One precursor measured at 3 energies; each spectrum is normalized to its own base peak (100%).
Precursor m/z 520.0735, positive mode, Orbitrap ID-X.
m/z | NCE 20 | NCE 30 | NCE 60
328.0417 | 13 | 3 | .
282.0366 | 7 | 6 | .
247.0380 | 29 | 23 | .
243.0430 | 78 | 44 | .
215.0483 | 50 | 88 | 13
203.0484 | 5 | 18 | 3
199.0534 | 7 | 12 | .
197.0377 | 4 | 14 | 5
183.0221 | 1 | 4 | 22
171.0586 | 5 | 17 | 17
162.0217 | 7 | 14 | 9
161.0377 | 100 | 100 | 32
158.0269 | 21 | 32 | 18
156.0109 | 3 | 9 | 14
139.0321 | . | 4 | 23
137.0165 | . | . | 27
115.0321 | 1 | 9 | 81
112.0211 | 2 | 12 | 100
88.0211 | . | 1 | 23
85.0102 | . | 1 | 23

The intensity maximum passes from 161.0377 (C5H9N2O2S+) at low energy to 112.0211 (C5H6NS+) at high energy.
adduct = [M+H]+
formula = C16H21N7O7S3
smiles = COC1(NC(=O)CSCC(N)C(=O)O)C(=O)N2C(C(=O)O)=C(CSc3nnnn3C)CSC21
name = Cefminox
